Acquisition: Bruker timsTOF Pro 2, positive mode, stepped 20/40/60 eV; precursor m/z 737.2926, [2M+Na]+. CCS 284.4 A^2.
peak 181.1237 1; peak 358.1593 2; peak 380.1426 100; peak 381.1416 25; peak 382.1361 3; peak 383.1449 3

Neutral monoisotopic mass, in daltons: 357.1511. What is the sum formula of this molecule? C19H23N3O2S. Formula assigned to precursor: C38H46N6NaO4S2+. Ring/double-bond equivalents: 10.
